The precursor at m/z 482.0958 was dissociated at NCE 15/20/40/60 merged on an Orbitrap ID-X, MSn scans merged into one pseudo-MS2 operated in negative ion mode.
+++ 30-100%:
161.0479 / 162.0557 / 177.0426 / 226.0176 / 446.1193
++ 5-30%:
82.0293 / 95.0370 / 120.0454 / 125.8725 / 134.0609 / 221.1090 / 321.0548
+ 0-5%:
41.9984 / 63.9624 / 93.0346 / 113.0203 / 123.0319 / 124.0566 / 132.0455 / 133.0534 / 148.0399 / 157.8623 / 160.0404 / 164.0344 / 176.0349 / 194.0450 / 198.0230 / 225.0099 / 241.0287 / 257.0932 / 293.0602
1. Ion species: [M+Cl]-
2. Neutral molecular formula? C21H22FN3O5S
3. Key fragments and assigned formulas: 446.1193 C21H21FN3O5S-, 162.0557 C9H8NO2-, 120.0454 C7H6NO-
4. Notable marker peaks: 41.9984 = cyanate
5. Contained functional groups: amide, lactam, sulfonamide, benzene ring, pyrrolidine, aryl fluoride
6. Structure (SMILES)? Cc1ccc(NC(=O)C2CCCN2S(=O)(=O)c2cc3c(cc2C)NC(=O)CO3)cc1F
